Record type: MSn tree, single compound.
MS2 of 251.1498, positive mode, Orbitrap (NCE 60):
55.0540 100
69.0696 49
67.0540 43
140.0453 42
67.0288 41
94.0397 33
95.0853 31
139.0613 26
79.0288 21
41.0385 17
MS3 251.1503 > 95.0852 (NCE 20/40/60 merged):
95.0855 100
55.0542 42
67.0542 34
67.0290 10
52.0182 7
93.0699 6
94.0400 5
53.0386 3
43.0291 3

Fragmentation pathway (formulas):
C12H19N4O2+ -(C5H8N4O2)-> C7H11+
ADDUCT	[M+H]+
FORMULA	C12H18N4O2
SMILES	CC(Nc1ccc(C(N)=O)nn1)C1CCOCC1
